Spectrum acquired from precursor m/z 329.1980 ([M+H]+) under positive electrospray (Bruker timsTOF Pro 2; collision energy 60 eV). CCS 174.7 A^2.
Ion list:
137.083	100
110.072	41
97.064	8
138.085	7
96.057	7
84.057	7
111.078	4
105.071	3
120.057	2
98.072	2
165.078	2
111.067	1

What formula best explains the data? C18H24N4O2. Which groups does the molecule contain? amide; benzene ring. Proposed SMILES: Cc1ccc(C(C)C)c(OCC(=O)N2CCn3c(C)nnc3C2)c1.
